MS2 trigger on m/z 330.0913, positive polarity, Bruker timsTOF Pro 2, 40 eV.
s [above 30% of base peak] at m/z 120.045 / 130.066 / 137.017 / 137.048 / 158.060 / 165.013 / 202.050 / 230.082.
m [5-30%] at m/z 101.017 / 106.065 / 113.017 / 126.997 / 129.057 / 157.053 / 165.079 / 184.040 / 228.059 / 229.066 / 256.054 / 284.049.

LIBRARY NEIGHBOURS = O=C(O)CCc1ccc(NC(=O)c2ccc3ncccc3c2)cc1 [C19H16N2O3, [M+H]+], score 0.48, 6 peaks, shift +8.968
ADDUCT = [M+H]+
NEUTRAL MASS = 329.0834
FORMULA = C16H15N3O3S
GROUPS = ester; aniline nitrogen; benzene ring; thiazole; pyrimidine
SMILES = CCOC(=O)c1ccc(NCc2cc(=O)n3ccsc3n2)cc1
